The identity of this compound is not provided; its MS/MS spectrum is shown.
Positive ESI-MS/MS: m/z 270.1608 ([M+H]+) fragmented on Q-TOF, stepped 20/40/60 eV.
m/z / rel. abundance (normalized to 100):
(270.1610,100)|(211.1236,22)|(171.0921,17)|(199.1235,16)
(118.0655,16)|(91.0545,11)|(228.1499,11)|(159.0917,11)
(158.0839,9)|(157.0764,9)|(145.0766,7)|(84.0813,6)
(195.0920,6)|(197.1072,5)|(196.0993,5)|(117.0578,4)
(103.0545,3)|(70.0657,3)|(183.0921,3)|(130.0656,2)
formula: C16H19N3O
smiles: N1(C(C)=O)CCCC(c2nc(-c3ccccc3)c[nH]2)C1
